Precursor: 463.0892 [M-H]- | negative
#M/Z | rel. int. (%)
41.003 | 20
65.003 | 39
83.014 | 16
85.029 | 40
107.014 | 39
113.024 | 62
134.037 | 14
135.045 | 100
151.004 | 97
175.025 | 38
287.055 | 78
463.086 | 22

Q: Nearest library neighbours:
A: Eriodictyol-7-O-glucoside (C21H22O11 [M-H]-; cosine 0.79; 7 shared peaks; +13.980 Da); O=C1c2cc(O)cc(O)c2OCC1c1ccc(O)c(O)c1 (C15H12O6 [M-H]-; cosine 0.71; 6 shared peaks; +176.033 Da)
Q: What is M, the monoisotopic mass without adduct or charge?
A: 464.0955
Q: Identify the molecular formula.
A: C21H20O12
Q: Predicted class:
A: Flavonoid glycosides
Q: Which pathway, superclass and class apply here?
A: Shikimates and Phenylpropanoids; Flavonoids; Flavanones
Q: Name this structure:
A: Eriodictyol 7-O-glucuronide
Q: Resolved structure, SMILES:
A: Oc1cc(C2CC(=O)c3c(O)cc(OC4OC(C(=O)O)C(O)C(O)C4O)cc3O2)ccc1O
Q: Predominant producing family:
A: Asteraceae
Q: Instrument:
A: Orbitrap ID-X, MSn scans merged into one pseudo-MS2
Q: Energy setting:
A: merged NCE 20/30/40/60
